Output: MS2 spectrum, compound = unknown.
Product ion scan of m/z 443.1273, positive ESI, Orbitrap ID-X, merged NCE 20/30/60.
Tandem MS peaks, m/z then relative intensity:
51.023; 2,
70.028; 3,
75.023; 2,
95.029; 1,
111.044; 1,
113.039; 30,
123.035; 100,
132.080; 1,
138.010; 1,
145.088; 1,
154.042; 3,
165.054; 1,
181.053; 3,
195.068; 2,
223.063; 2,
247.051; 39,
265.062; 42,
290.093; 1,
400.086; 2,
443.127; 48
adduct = [M+H]+
formula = C22H20ClFN4O3
smiles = c1cc(Cl)cc(N2CCN(C(=O)c3nn(-c4ccc(F)cc4)c(=O)cc3OC)CC2)c1
